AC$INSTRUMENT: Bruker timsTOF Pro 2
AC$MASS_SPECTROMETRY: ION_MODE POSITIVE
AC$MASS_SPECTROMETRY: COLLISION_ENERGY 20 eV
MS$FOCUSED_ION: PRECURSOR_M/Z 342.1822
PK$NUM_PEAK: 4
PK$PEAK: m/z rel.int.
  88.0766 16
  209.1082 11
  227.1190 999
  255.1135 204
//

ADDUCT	[M+H]+
FORMULA	C19H23N3O3
RDBE	10
SMILES	CC(C)C(NC(=O)c1nccc2ccccc12)C(=O)N1CCOCC1
